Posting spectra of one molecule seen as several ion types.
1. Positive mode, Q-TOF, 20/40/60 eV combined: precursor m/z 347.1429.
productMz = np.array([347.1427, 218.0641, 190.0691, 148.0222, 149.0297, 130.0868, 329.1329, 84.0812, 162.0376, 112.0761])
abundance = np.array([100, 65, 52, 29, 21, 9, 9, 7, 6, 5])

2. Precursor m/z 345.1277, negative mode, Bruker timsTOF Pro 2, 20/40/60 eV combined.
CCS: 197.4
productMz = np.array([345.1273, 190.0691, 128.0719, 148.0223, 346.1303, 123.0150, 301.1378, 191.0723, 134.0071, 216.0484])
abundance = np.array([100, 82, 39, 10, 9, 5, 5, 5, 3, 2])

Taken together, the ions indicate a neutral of 346.1356 from 347.1429 as [M+H]+; 346.1350 from 345.1277 as [M-H]-.
{"formula": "C18H22N2O3S", "fragments": "from the [M+H]+ precursor, 218.0641 C12H12NOS+, 190.0691 C11H12NS+, 149.0297 C8H7NS+, 148.0222 C8H6NS+, 130.0868 C6H12NO2+", "smiles": "CC1(C(=O)O)CCN(C(=O)CCCCc2nc3ccccc3s2)C1"}
